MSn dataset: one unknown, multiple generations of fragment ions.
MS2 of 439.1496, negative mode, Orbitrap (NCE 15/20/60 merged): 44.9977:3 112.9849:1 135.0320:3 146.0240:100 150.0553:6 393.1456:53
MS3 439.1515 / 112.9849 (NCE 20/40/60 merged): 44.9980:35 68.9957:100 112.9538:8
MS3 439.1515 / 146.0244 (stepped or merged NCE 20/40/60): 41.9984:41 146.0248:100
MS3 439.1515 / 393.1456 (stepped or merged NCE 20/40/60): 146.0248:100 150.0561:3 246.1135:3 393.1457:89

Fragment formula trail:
C23H23N2O7-, minus C15H19NO5 gives C8H4NO2-
C23H23N2O7-, minus CH2O2 gives C22H21N2O5-
{"adduct": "[M+HCOO]-", "formula": "C22H22N2O5", "smiles": "COC(=O)c1ccc(NC(=O)CCCCCN2C(=O)c3ccccc3C2=O)cc1"}
